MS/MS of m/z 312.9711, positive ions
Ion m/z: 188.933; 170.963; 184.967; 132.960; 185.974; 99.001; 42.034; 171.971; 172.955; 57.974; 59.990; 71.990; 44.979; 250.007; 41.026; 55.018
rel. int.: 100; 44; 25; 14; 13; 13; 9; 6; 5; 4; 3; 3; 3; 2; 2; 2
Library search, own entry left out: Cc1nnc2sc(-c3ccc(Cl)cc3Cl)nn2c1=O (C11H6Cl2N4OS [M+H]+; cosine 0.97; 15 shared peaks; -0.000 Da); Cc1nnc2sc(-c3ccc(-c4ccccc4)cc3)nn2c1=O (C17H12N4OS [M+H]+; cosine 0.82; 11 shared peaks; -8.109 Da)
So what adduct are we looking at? [M+H]+
Which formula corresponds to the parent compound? C11H6Cl2N4OS
Deduce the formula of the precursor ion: C11H7Cl2N4OS+
SMILES: n1nc(C)c(=O)n2nc(-c3ccc(Cl)c(Cl)c3)sc12
Which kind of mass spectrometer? Orbitrap ID-X
CE: 60% (normalized)
